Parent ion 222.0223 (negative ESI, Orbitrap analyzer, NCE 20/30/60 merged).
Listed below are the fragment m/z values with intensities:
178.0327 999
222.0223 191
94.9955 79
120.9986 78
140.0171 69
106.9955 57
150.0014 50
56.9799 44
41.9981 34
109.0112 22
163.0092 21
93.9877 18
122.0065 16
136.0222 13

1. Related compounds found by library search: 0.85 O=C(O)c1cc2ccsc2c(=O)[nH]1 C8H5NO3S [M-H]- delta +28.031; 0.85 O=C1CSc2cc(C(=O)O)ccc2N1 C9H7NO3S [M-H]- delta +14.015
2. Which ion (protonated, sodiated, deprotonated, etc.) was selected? [M-H]-
3. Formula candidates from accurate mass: C7H7F2NO5 (+1.6 ppm), C8H11F2NS2 (-2.3 ppm), C5H9F4NO2S (+2.5 ppm), C10H9NO3S (-3.3 ppm); 6 CHNOPSFCl formulas within 5 ppm
4. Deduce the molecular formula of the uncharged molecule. C10H9NO3S
5. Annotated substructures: carboxylic acid; lactam; thioether; benzene ring
6. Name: 4-oxo-2,3,4,5-tetrahydro-1,5-benzothiazepine-7-carboxylic acid
7. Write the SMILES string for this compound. O=C1CCSc2ccc(C(=O)O)cc2N1
